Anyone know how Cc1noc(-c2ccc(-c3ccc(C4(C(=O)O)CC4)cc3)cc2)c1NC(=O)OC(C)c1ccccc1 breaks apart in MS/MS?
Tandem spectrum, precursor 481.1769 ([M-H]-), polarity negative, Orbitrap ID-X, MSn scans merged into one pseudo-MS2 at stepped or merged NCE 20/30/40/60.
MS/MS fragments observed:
-----
    41.998 20 "CNO-"
    246.092 16 "C17H12NO-"
    287.118 11 "C19H15N2O-"
    288.126 17
    291.089 14 "C18H13NO3-"
    299.081 26 "C19H11N2O2-"
    313.097 44 "C20H13N2O2-"
    314.105 100
    315.113 68 "C20H15N2O2-"
    316.120 12
    359.102 11 "C21H15N2O4-"
    481.176 12 "C29H25N2O5-"
-----
